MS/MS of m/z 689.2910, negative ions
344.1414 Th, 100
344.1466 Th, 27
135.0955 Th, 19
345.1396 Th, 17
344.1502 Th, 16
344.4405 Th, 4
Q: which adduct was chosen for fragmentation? [2M-H]-. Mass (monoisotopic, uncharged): 345.1489. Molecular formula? C18H20FN3O3. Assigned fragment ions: 344.1414 C18H19FN3O3-. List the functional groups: carboxylic acid; amide; benzene ring; pyrazole; aryl fluoride. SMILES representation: O=C(NC(Cc1ccc(F)cc1)C(=O)O)c1ccn(C2CCCC2)n1. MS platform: Bruker timsTOF Pro 2. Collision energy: 40 eV. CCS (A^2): 252.3.
